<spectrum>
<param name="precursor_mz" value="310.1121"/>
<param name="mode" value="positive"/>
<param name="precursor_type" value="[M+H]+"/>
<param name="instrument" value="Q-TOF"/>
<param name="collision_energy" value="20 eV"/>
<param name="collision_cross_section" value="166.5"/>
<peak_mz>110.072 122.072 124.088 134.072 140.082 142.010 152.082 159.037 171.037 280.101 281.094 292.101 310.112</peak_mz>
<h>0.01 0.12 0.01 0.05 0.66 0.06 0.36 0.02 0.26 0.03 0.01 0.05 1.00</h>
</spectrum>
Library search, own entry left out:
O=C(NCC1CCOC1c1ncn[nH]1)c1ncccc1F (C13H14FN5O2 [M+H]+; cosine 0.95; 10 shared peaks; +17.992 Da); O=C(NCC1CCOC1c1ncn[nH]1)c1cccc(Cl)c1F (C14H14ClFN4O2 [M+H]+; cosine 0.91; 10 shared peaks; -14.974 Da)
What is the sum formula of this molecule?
C13H13F2N5O2
What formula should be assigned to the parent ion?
C13H14F2N5O2+
Which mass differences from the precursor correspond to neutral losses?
H2O (water) to 292.101
IHD?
9
Substructure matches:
amide, pyridine, aryl fluoride
Report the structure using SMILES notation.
O=C(NCC1CCOC1c1ncn[nH]1)c1ncc(F)cc1F
Exam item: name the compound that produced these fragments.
3,5-difluoro-N-{[(2S,3S)-2-(1H-1,2,4-triazol-5-yl)oxolan-3-yl]methyl}pyridine-2-carboxamide
